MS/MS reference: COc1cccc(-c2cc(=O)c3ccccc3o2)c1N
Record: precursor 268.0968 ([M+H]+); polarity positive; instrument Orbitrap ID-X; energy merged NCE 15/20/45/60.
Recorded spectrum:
above 30% of base peak: m/z 268.0970 [C16H14NO3+] 133.0517
5-30%: m/z 121.0279 105.0567 [C7H7N+] 148.0753 236.0709 [C15H10NO2+]
below 5%: m/z 252.0658 [C15H10NO3+] 117.0567 134.0595
